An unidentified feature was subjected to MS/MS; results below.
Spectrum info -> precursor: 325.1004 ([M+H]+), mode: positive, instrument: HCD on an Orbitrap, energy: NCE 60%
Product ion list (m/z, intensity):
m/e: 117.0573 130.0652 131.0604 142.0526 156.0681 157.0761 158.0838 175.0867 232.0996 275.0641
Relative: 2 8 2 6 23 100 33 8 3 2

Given [M+H]+, one obtains M = 325.1004 - 1.0073 = 324.0931 Da.
Taking C18H16N2O2S from the 37 candidates at 5 ppm (-0.4 ppm error, RDBE 12).
Key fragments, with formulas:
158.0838 C10H10N2+, loss of C8H7O2S
157.0761 C10H9N2+, loss of C8H8O2S
156.0681 C10H8N2+, loss of C8H9O2S
142.0526 C9H6N2+, loss of C9H11O2S
Portions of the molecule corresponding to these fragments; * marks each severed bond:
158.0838 *Cc1nc2ccccc2nc1C
157.0761 *Cc1nc2ccccc2nc1C
156.0681 *Cc1nc2ccccc2nc1C
142.0526 *c1nc2ccccc2nc1C
What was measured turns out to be COC(=O)c1ccccc1SCc1nc2ccccc2nc1C, i.e. C18H16N2O2S.
